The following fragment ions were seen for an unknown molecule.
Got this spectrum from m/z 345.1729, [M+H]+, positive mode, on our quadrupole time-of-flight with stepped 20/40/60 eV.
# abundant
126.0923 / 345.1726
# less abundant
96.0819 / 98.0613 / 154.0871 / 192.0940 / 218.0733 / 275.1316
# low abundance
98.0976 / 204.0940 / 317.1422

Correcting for [M+H]+, the parent compound comes out at 345.1729 - 1.0073 = 344.1656 Da.
Taking C18H21FN4O2 from the 54 candidates at 10 ppm (+2.2 ppm error, RDBE 10).
Major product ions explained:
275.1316 C14H16FN4O+, loss of C4H6O
192.0940 C10H11FN3+, loss of C8H11NO2
126.0923 C7H12NO+, loss of C11H10FN3O
98.0613 C5H8NO+, loss of C13H14FN3O
96.0819 C6H10N+, loss of C12H12FN3O2
Substructure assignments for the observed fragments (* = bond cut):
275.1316 *CCN(*)CC(=O)Nc1cc(C)nn1-c1ccc(F)cc1
192.0940 *Nc1cc(C)nn1-c1ccc(F)cc1
126.0923 *CN1CCOCC12CC2
So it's Cc1cc(NC(=O)CN2CCOCC23CC3)n(-c2ccc(F)cc2)n1, which fits C18H21FN4O2.
